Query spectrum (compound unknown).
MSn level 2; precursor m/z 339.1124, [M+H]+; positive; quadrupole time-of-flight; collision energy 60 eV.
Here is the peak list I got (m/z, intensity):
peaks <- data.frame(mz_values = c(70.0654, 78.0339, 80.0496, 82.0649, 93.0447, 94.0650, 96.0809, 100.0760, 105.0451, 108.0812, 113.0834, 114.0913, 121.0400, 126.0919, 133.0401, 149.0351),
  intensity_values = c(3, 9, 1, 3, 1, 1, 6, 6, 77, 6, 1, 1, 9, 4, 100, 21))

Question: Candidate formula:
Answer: C14H18N4O4S
Question: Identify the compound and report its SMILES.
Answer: O=c1[nH]c2ccc(S(=O)(=O)N3CC(N4CCC(O)C4)C3)cc2[nH]1
